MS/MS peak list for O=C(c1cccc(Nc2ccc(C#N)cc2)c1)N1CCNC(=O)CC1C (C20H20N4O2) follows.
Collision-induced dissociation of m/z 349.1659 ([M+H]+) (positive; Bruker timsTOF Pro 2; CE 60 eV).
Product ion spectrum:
139.0548   0.08
140.0514   0.03
165.0578   0.03
166.0655   0.22
191.0611   0.04
192.0686   1.00
Collision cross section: 189.7
